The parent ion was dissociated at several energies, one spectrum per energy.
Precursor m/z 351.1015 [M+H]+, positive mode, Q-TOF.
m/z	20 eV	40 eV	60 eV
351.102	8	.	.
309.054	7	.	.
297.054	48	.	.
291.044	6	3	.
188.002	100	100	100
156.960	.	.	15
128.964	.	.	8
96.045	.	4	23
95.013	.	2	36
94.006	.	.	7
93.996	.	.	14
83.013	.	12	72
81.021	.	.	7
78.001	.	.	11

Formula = C16H18N2O5S
Name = N-[2-(cyclopropylmethoxy)phenyl]-5-(methylsulfamoyl)furan-3-carboxamide
Smiles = CNS(=O)(=O)c1cc(C(=O)Nc2ccccc2OCC2CC2)co1
